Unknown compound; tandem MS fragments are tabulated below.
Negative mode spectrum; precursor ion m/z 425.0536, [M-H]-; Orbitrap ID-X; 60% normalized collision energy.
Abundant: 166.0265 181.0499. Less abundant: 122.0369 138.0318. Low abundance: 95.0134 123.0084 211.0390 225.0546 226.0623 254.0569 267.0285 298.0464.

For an [M-H]- ion, the uncharged species has mass 425.0536 + 1.0073 = 426.0609 Da.
Neutral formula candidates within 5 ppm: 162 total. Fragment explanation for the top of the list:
C16H16Cl2N6O4 -0.3 ppm, 100%
C15H10N10O4S +0.4 ppm, 100%
C19H19FO6S2 +0.4 ppm, 100%
C19H11FN4O7 -0.7 ppm, 100%
C18H18O10S -2.8 ppm, 99%
Fragment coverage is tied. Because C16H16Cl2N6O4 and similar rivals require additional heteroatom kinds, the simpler C18H18O10S is chosen (-2.8 ppm; RDBE 10).
The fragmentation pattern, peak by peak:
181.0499 C9H9O4-, loss of C9H8O6S
122.0369 C7H6O2-, loss of C11H11O8S
Each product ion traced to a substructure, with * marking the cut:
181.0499 *Oc1cc(OC)c(*)c(C(=O)OC)c1
State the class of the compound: Benzophenones
ID: COC(=O)c1cc(OS(=O)(=O)O)cc(OC)c1C(=O)c1c(O)cc(C)cc1OC  FORMULA: C18H18O10S
